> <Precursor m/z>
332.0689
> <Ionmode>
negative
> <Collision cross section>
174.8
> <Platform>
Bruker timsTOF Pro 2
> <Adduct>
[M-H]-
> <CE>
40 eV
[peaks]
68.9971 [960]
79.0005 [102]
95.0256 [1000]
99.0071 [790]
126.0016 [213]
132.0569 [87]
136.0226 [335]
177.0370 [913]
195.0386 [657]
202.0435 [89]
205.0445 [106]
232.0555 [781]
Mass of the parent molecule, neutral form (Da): 333.0759
State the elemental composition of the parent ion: C13H13F3N3O2S-
What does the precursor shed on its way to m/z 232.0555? C2H3F3O
State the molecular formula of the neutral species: C13H14F3N3O2S
Unsaturation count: 7
Elucidated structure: Cn1cccc1-c1csc(NC(=O)CCOCC(F)(F)F)n1
